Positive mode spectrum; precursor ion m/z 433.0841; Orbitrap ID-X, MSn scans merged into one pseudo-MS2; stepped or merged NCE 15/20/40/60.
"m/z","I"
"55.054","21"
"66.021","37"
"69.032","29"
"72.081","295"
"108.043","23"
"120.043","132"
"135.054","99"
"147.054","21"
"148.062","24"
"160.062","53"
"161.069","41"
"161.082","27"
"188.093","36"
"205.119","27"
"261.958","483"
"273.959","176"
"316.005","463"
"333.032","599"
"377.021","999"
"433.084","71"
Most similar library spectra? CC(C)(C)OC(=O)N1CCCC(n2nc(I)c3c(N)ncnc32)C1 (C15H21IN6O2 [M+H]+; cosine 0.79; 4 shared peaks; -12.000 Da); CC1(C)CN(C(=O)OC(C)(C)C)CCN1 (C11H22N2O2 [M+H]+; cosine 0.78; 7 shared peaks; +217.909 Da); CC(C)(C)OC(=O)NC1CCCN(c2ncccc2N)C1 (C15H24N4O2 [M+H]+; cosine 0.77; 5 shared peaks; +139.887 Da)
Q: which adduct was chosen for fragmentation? [M+H]+
Elemental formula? C14H21IN6O2
Key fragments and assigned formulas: 377.021 C10H14IN6O2+; 333.032 C9H14IN6+; 316.005 C9H11IN5+; 273.959 C6H5IN5+; 261.958 C5H5IN5+; 160.062 C7H6N5+; 135.054 C5H5N5+; 72.081 C4H10N+
What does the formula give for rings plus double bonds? 7
Structure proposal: CC(C)(C)OC(=O)NCCCCn1nc(I)c2c(N)ncnc21
Name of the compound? tert-Butyl (4-(4-amino-3-iodo-1H-pyrazolo[3,4-d]pyrimidin-1-yl)butyl)carbamate
